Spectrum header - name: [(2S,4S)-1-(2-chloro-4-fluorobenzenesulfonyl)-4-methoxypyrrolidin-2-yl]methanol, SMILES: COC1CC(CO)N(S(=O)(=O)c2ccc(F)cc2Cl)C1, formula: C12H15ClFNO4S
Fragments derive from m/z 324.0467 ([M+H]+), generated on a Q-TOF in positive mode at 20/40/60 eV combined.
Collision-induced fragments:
98.0607 25
113.0843 100
128.0717 25
128.9911 77
144.9859 32
192.9532 40
274.0106 39
306.0366 52
